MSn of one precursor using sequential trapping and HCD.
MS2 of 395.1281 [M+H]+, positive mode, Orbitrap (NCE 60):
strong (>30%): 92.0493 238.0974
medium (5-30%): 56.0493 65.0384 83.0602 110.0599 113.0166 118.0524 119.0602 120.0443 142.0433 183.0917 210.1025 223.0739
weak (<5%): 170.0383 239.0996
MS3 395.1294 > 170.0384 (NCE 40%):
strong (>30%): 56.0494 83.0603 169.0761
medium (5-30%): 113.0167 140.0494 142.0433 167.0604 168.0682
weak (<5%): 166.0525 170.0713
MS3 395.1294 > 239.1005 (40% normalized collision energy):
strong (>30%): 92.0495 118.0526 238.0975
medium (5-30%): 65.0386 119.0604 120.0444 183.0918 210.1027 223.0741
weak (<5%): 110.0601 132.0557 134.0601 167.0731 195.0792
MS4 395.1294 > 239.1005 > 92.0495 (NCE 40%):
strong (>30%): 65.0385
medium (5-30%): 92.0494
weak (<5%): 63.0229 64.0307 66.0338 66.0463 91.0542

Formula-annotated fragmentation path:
C19H19N6O2S+ -(C13H11N3O)-> C6H8N3OS+
{"formula": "C19H18N6O2S", "name": "2-[2-(2H-1,2,3-benzotriazol-2-yl)-4-methylphenoxy]-N-(5-ethyl-1,3,4-thiadiazol-2-yl)acetamide", "smiles": "CCc1nnc(NC(=O)COc2ccc(C)cc2-n2nc3ccccc3n2)s1"}
